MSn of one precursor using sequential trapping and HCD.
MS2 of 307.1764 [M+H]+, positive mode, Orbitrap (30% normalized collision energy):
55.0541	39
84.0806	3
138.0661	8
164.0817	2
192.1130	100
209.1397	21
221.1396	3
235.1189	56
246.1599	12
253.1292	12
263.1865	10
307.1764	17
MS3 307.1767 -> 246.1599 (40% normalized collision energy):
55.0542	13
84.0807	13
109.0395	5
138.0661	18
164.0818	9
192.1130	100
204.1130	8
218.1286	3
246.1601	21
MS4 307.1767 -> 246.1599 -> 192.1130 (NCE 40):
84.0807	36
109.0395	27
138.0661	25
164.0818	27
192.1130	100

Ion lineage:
C15H23N4O3+ -(CH3NO2)-> C14H20N3O+ -(C4H6)-> C10H14N3O+
formula	C15H22N4O3
smiles	Cc1cc(=O)[nH]c(N2CCCC(NC(=O)OCC3CC3)C2)n1
